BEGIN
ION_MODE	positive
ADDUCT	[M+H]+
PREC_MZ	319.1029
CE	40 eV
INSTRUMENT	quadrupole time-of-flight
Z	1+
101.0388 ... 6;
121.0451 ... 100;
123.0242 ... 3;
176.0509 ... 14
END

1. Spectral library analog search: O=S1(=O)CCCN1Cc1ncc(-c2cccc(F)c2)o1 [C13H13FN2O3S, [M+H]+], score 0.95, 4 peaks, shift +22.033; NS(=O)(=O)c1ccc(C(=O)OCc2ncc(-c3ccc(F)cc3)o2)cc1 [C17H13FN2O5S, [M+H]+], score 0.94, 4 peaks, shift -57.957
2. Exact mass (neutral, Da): 318.0951
3. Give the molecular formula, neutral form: C15H15FN4OS
4. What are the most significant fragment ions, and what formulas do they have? 176.0509 C10H7FNO+
5. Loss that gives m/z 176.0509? C5H9N3S
6. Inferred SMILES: CCCc1nnc(SCc2ncc(-c3ccc(F)cc3)o2)[nH]1
